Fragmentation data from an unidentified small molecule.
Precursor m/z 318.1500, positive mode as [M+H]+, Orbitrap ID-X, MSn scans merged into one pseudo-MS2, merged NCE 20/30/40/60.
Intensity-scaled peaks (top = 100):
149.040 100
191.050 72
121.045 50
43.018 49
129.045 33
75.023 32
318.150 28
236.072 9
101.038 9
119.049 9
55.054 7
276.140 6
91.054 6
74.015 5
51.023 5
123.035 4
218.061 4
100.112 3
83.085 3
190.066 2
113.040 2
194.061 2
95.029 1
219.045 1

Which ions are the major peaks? 236.072 C12H11FNO3+; 191.050 C11H8FO2+; 149.040 C9H6FO+; 121.045 C8H6F+; 119.049 C8H7O+; 75.023 C6H3+; 55.054 C4H7+; 43.018 C2H3O+
Precursor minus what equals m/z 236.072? C6H10
Assigned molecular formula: C18H20FNO3
Degree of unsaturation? 9
Identify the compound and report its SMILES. CC(=O)C1=C(O)C(=O)N(C2CCCCC2)C1c1ccc(F)cc1
